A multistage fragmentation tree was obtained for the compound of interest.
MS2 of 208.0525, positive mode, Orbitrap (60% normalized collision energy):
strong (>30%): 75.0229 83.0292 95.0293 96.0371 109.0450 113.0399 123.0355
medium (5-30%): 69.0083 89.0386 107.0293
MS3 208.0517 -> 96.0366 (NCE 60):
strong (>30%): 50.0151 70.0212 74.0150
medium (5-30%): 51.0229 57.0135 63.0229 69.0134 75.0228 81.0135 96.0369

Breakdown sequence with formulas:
C9H7FN3O2+ -(C3H2N3O2)-> C6H5F+
1. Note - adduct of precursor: [M+H]+
2. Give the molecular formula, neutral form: C9H6FN3O2
3. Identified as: 1-(3-fluorophenyl)-1H-1,2,3-triazole-5-carboxylic acid
4. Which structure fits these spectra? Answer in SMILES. c1(-n2nncc2C(=O)O)cccc(F)c1
